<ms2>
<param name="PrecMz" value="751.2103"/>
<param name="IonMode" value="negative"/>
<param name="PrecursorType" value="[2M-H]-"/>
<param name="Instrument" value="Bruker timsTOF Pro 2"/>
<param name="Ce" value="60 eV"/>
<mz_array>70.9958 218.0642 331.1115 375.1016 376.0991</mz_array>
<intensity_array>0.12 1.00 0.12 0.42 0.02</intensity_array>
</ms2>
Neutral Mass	376.1093
Formula	C18H20N2O5S
Precursor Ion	C36H39N4O10S2-
Fragments	218.0642 C12H12NOS-
Smiles	CCOc1ccc(-c2nc(C)c(C(=O)N3CCOC(C(=O)O)C3)s2)cc1
